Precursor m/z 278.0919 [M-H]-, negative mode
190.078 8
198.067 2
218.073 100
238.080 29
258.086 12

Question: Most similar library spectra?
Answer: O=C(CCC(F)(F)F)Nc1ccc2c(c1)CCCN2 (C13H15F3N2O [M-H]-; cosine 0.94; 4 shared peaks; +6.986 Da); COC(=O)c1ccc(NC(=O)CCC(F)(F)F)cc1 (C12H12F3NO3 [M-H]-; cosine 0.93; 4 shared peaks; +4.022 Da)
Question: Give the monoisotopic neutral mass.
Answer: 279.0995
Question: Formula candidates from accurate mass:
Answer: C11H13F4N3O (-1.1 ppm), C12H9N9 (+3.9 ppm), C11H13N5O4 (+8.7 ppm); 25 CHNOPSFCl formulas within 10 ppm
Question: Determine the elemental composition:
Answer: C11H13F4N3O
Question: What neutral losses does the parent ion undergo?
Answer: FH (hydrogen fluoride) to 258.086
Question: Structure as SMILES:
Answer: N(CC(F)(F)C(F)F)C(=O)c1[nH]nc2c1CCCC2
Question: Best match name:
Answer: N-(2,2,3,3-tetrafluoropropyl)-4,5,6,7-tetrahydro-2H-indazole-3-carboxamide
Question: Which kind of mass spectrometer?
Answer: Bruker timsTOF Pro 2
Question: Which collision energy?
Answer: 20 eV
Question: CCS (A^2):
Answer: 178.1
